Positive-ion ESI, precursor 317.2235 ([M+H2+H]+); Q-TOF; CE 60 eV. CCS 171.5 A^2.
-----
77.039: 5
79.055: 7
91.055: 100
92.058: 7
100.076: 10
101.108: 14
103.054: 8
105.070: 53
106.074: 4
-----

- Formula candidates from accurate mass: C18H31ClO2 (-2.2 ppm), C19H26N2O2 (+3.6 ppm), C14H27ClN6 (+6.4 ppm), C12H23FN8O (+8.6 ppm), C16H27F5 (-8.7 ppm); 19 CHNOPSFCl formulas within 10 ppm
- Best-fit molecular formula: C19H26N2O2
- Key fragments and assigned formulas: 103.054 C8H7+; 100.076 C5H10NO+; 91.055 C7H7+; 79.055 C6H7+; 77.039 C6H5+
- Rings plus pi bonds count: 8
- Putative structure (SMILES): Cc1cc(C(=O)N2CCCC(C)C2)ccc1NC(=O)C1CCC1
